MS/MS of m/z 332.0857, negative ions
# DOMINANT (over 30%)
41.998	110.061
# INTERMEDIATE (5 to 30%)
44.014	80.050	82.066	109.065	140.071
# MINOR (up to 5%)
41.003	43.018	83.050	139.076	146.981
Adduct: [M-H]-
Neutral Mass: 333.0943
Candidate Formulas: C21H16ClNO (+2.8 ppm), C15H18ClF2NO3 (-4.1 ppm), C10H23NO7S2 (+4.2 ppm), C9H24N3O4PS2 (-4.8 ppm); 37 CHNOPSFCl formulas within 5 ppm
Formula: C15H18ClF2NO3
Fragments: 140.071 C7H10NO2-, 110.061 C6H8NO-, 109.065 C7H9O-, 82.066 C5H8N-, 80.050 C5H6N-, 44.014 CH2NO-, 43.018 C2H3O-, 41.998 CNO-
Smiles: c1c(F)c(F)cc(Cl)c1C(=O)NC(CCO)C1CCOCC1
Instrument: Orbitrap ID-X
Collision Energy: NCE 60
